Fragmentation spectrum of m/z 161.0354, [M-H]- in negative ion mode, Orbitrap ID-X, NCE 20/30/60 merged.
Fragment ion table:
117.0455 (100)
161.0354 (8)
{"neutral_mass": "162.0429", "formula": "C8H6N2O2", "smiles": "O=C(O)c1ccc2[nH]ccc2n1", "name": "1H-pyrrolo[3,2-b]pyridine-5-carboxylic acid"}
